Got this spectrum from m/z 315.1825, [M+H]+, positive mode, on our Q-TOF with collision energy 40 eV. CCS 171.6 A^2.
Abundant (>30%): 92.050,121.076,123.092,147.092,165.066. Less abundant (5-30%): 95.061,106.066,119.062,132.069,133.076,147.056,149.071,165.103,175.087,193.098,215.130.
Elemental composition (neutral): C17H22N4O2
Write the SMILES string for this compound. c1(C)cccnc1N(C)C(=O)C1CCCOC1c1ccnn1C
